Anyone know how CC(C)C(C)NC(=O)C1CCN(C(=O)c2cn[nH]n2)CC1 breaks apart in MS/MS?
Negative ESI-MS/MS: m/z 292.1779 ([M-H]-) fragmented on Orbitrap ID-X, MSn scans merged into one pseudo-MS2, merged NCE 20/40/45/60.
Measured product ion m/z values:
292.1771 100 C14H22N5O2-
205.0725 47 C9H9N4O2-
197.1654 64 C11H21N2O-
195.1495 24 C11H19N2O-
163.0621 5 C7H7N4O-
110.0608 6 C6H8NO-
67.0187 19 C4H3O-
41.9981 9 CNO-
